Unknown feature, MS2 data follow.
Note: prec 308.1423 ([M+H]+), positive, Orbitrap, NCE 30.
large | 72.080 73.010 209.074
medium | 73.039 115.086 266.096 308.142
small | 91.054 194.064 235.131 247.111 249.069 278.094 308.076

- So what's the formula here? C15H21N3O2S
- Compound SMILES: CCCN1CNC(=S)N(c2ccc(C(=O)OCC)cc2)C1
